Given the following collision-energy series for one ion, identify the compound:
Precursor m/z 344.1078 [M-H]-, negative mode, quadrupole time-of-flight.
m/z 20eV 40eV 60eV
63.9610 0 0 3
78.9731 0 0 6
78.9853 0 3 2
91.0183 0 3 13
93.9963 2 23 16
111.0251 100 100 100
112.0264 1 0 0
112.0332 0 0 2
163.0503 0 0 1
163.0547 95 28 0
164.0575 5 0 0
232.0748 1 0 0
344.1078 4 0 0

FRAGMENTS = 163.0547 C5H11N2O2S-, 111.0251 C6H4FO-, 93.9963 CH4NO2S-, 91.0183 C6H3O-
FORMULA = C14H20FN3O4S
SMILES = CS(=O)(=O)N1CCN(C(=O)NCCOc2ccc(F)cc2)CC1
